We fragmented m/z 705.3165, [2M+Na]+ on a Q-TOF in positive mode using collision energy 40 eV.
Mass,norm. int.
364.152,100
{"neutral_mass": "341.1627", "formula": "C20H23NO4", "precursor_ion": "C40H46N2NaO8+", "fragments": "364.152 C20H23NNaO4+"}
